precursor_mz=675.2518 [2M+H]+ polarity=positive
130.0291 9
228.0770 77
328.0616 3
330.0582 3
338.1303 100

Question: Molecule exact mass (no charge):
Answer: 337.1227
Question: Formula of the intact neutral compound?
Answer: C19H16FN3O2
Question: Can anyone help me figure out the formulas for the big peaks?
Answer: 338.1303 C19H17FN3O2+; 228.0770 C12H10N3O2+; 130.0291 C8H4NO+
Question: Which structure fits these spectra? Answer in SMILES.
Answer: Cc1cc(F)ccc1C1C(=O)NCCN1C(=O)c1cccc(C#N)c1
Question: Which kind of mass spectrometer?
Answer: Bruker timsTOF Pro 2
Question: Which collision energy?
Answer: 20 eV
Question: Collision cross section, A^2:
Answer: 242.6
